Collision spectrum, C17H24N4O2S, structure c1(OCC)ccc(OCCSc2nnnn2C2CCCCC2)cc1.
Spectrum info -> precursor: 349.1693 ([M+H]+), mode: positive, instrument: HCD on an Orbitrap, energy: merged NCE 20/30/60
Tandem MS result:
44.9791, int 6 = CHS+ | 55.0539, int 6 = C4H7+ | 58.9947, int 5 = C2H3S+ | 61.0103, int 8 = C2H5S+ | 72.9851, int 6 | 83.0851, int 3 = C6H11+ | 129.0226, int 100 = C3H5N4S+ | 137.0593, int 6 = C8H9O2+ | 141.0001, int 4 | 165.0908, int 5 = C10H13O2+ | 211.1013, int 5 = C9H15N4S+ | 267.0912, int 36 = C11H15N4O2S+ | 349.1691, int 16 = C17H25N4O2S+
